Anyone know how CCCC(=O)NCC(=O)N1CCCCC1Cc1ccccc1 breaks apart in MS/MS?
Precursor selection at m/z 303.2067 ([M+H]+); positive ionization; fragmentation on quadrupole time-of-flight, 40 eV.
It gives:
mz,intensity
176.144,999
91.055,289
117.071,217
84.081,61
233.166,34
131.086,31
81.071,26
174.129,25
159.117,24
100.076,22
Collision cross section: 167.2
